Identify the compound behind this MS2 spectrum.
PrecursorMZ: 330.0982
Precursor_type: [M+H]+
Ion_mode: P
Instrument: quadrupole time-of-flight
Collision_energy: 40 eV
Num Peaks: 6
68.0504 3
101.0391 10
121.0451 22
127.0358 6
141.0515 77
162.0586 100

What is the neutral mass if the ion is [M+H]+? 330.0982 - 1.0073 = 329.0909 Da.
Tolerance 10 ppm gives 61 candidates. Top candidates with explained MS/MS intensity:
C15H15ClF3N3 +0.8 ppm, 100%
C15H17F2NO3S +3.7 ppm, 100%
C16H10F3N5 +6.4 ppm, 100%
Same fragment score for C15H17F2NO3S and C16H10F3N5; reported formula C15H17F2NO3S (error +3.7 ppm, RDBE 7).
Annotated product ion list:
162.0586 C6H12NO2S+, loss of C9H6F2O
141.0515 C8H7F2+, loss of C7H11NO3S
127.0358 C7H5F2+, loss of C8H13NO3S
121.0451 C8H6F+, loss of C7H12FNO3S
101.0391 C8H5+, loss of C7H13F2NO3S
Which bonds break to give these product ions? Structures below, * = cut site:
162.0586 *N1CC2CCS(=O)(=O)C2C1
141.0515 *CCc1cc(F)ccc1F
127.0358 *Cc1cc(F)ccc1F
We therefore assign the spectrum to O=C(CCc1cc(F)ccc1F)N1CC2CCS(=O)(=O)C2C1, a compound of formula C15H17F2NO3S.
